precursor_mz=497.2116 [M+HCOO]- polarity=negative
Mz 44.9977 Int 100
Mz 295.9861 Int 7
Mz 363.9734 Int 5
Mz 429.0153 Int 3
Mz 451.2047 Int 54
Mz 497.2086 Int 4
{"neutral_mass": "452.2136", "formula": "C24H26F2N6O", "fragments": "451.2047 C24H25F2N6O-", "smiles": "c1cccc(N2CCN(c3cncc(C(C)NC(=O)CCc4ccc(F)c(F)c4)n3)CC2)n1", "instrument": "Orbitrap ID-X", "collision_energy": "NCE 15"}
